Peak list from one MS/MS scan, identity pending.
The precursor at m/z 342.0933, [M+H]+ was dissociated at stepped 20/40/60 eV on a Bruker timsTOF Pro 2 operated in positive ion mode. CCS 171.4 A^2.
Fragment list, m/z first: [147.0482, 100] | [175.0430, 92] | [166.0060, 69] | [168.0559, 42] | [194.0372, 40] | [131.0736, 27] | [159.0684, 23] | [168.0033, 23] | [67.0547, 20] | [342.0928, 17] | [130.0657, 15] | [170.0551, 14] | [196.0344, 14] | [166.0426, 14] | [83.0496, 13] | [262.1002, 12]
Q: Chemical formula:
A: C16H20ClNO3S
Q: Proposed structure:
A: CS(=O)(=O)CC1(CC(=O)N2CCCc3cccc(Cl)c32)CC1
